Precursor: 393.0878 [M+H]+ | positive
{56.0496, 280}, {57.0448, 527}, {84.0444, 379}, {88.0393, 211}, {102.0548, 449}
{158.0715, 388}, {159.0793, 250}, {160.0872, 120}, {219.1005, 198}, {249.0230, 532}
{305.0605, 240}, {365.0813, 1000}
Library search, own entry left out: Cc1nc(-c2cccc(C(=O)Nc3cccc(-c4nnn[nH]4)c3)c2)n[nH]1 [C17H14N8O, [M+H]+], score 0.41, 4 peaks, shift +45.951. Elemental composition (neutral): C16H14ClFN6O3. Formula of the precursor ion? C16H15ClFN6O3+. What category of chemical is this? Azoles / Tetrazoles. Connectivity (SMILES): NC(CC(=O)O)Cn1nnc(-c2ccc(Oc3ncc(Cl)cc3F)cc2)n1. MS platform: Orbitrap ID-X. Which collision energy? stepped or merged NCE 15/20/60.
